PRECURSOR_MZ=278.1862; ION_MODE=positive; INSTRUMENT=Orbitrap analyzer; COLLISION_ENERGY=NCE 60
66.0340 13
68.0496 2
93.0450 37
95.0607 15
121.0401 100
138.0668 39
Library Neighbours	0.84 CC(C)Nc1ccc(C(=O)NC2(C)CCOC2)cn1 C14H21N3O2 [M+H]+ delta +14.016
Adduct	[M+H]+
Formula	C15H23N3O2
Smiles	Cc1nnccc1C(=O)NC1(CO)CCCCCCC1
